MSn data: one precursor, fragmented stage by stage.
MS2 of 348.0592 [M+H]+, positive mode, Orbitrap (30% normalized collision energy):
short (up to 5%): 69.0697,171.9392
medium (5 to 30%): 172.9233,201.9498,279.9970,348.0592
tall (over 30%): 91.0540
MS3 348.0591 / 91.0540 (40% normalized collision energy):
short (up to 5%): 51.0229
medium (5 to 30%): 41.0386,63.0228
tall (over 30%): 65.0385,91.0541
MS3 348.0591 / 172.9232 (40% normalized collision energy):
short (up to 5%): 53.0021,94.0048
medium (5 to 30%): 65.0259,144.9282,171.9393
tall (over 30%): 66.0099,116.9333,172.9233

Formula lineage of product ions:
C17H19BrNO2+, minus C10H12BrNO2 gives C7H7+
C17H19BrNO2+, minus C12H17N gives C5H2BrO2+
1. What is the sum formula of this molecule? C17H18BrNO2
2. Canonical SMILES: O=C(c1ccc(Br)o1)N(Cc1ccccc1)CC1CCC1
